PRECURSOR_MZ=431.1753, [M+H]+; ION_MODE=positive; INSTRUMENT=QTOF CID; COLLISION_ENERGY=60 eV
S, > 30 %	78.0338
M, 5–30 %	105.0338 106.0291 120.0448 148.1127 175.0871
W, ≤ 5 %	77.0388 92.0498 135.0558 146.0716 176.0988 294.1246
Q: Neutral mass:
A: 430.1675
Q: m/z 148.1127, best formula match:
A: C10H14N+
Q: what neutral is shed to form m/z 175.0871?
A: C11H16N2O3S
Q: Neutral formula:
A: C21H26N4O4S
Q: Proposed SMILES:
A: CCN(CC)C(=O)c1ccc(S(=O)(=O)NC2CCN(C(=O)c3ccccn3)C2)cc1
